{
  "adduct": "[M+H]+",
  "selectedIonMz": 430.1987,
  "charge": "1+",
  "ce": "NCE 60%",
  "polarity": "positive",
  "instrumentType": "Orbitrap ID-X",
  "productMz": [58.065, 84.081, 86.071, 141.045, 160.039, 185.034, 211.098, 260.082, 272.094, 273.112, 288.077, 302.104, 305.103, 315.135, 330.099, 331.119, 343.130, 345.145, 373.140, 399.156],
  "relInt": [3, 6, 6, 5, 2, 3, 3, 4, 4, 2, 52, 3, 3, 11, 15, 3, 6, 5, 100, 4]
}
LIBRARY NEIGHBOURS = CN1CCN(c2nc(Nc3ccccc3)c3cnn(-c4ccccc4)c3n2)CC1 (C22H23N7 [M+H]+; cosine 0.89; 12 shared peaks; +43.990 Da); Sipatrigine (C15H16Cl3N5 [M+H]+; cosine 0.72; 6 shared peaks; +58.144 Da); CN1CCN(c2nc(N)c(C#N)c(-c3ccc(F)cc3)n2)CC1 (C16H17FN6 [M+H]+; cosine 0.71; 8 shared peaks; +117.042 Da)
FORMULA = C23H23N7O2
PRECURSOR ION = C23H24N7O2+
SMILES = CN1CCN(c2nc(Nc3ccc4c(c3)OCO4)c3cnn(-c4ccccc4)c3n2)CC1
NAME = N-(2H-1,3-benzodioxol-5-yl)-6-(4-methylpiperazin-1-yl)-1-phenyl-1H-pyrazolo[3,4-d]pyrimidin-4-amine
